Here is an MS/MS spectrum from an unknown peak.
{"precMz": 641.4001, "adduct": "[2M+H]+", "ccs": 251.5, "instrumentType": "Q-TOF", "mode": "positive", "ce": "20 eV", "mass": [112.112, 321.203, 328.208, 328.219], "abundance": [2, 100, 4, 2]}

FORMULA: C15H24N6O2
SMILES: n1nc(C)n2c1CN(C(=O)CN1CCC(C)CC1)C(C(N)=O)C2
NAME: 3-methyl-7-[2-(4-methylpiperidin-1-yl)acetyl]-5H,6H,7H,8H-[1,2,4]triazolo[4,3-a]pyrazine-6-carboxamide
